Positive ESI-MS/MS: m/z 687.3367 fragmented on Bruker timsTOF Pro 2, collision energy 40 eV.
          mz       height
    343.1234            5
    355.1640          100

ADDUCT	[2M+Na]+
FORMULA	C18H24N2O4
RDBE	8
